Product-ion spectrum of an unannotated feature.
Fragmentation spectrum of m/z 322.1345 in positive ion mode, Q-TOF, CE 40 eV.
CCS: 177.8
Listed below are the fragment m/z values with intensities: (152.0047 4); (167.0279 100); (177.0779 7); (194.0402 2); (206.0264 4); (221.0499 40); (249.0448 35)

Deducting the [M+H]+ adduct from the precursor gives 322.1345 - 1.0073 = 321.1272 Da.
formula_candidates=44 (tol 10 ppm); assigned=C14H19N5O2S; error=+4.0 ppm; rdbe=8
Peak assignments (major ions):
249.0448 C10H9N4O2S+, loss of C4H11N
221.0499 C9H9N4OS+, loss of C5H11NO
177.0779 C8H9N4O+, loss of C6H11NOS
We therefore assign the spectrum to COc1ccc(-n2cnnc2SCC(=O)N(C)C(C)C)cn1, a compound of formula C14H19N5O2S.
